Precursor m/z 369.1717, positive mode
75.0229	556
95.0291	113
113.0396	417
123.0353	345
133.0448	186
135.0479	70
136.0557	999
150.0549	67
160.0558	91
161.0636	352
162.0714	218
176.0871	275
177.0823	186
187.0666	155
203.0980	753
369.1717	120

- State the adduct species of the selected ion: [M+H]+
- Neutral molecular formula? C20H21FN4O2
- Annotated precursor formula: C20H22FN4O2+
- What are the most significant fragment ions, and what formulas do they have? 203.0980 C12H12FN2+, 187.0666 C11H8FN2+, 177.0823 C10H10FN2+, 95.0291 C6H4F+, 75.0229 C6H3+
- Functional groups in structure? amide; benzene ring; pyrazole; aryl fluoride
- Deduced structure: C(=O)(NC(C)c1cnn(-c2ccc(F)cc2)c1C)c1onc2c1CCCC2
- Compound: N-{1-[1-(4-fluorophenyl)-5-methyl-1H-pyrazol-4-yl]ethyl}-4,5,6,7-tetrahydro-2,1-benzoxazole-3-carboxamide
- Instrument: Orbitrap ID-X, MSn scans merged into one pseudo-MS2
- Energy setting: NCE 20/30/40/45/60 merged
